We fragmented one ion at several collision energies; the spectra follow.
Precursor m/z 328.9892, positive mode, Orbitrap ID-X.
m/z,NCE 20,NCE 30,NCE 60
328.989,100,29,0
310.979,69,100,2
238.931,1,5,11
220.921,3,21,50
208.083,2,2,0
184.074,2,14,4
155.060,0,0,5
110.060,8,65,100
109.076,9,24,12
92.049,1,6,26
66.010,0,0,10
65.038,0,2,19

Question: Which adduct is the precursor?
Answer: [M+H]+
Question: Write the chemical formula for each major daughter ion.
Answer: 310.979 C10H8IN4+, 220.921 C4H2IN2O+, 184.074 C10H8N4+, 109.076 C6H9N2+, 92.049 C6H6N+
Question: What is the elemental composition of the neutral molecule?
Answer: C10H9IN4O
Question: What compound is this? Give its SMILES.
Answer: c1cccc(CNC(=O)c2[nH]ncc2I)n1
